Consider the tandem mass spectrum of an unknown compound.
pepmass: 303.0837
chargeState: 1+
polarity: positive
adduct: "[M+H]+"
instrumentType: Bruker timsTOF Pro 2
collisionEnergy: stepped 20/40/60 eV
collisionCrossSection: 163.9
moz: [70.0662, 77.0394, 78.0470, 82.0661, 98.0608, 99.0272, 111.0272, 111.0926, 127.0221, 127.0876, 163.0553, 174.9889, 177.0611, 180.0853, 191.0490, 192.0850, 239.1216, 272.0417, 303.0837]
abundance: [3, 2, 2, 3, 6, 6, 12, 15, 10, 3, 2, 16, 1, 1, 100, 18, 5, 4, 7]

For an [M+H]+ ion, the uncharged species has mass 303.0837 - 1.0073 = 302.0764 Da.
Against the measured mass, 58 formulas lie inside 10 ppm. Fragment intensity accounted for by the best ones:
C10H12F2N6OS +1.0 ppm, 98%
C12H18N2O3S2 +1.8 ppm, 100%
C7H13F3N6O2S -2.8 ppm, 92%
C9H16F2N2O5S +5.4 ppm, 99%
Highest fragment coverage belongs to C12H18N2O3S2, which deviates by +1.8 ppm and has RDBE 5.
Interpreting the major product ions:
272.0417 C11H14NO3S2+, loss of methylamine (CH5N)
191.0490 C6H11N2O3S+, loss of C6H8S
174.9889 C6H7O2S2+, loss of C6H12N2O
111.0926 C6H11N2+, loss of C6H8O3S2
111.0272 C6H7S+, loss of C6H12N2O3S
99.0272 C5H7S+, loss of C7H12N2O3S
98.0608 C5H8NO+, loss of C7H11NO2S2
Substructure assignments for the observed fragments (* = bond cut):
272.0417 *C(=O)C1CCN(S(=O)(=O)c2sc(C)cc2C)C1
191.0490 *S(=O)(=O)N1CCC(C(=O)NC)C1
174.9889 *S(=O)(=O)c1sc(C)cc1C
111.0272 *c1sc(C)cc1C
Formula C12H18N2O3S2 - structure CNC(=O)C1CCN(S(=O)(=O)c2sc(C)cc2C)C1.
